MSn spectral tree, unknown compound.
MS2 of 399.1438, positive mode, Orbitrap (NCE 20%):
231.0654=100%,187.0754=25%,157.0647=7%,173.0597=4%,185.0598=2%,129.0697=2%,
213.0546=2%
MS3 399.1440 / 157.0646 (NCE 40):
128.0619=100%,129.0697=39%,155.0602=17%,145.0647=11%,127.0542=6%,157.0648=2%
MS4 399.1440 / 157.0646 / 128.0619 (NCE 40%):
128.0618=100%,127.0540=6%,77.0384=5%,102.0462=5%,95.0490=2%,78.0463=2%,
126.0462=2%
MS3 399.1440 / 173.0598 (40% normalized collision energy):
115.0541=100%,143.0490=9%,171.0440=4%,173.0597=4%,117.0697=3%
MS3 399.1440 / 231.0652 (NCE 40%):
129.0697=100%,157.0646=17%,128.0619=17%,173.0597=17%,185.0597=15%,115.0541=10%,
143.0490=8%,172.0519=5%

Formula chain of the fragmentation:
C22H23O7+, minus C11H14O6 gives C11H9O+, minus CHO gives C10H8+
C22H23O7+, minus C11H14O5 gives C11H9O2+
C22H23O7+, minus C9H12O3 gives C13H11O4+
Question: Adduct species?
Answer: [M+H]+
Question: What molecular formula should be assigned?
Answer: C22H22O7
Question: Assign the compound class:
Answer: Lignans, neolignans and related compounds > Lignan lactones
Question: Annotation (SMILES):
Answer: COc1cc(C2c3cc4c(cc3CC3COC(=O)C32)OCO4)cc(OC)c1OC
Question: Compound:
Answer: Deoxypodophyllotoxin
